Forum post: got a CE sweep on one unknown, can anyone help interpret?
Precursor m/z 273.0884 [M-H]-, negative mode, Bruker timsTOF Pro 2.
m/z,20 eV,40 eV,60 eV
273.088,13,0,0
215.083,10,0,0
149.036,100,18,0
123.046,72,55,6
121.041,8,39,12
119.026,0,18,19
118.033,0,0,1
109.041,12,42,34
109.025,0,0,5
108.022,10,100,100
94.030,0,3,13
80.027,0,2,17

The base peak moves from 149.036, C7H5N2O2-, at the lowest energy to 108.022, C6H4O2-, at the highest.
1. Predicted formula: C14H14N2O4
2. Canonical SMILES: c1cc(OC)cc(OCC(=O)Nc2cccnc2O)c1
3. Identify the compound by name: N-(2-hydroxypyridin-3-yl)-2-(3-methoxyphenoxy)acetamide
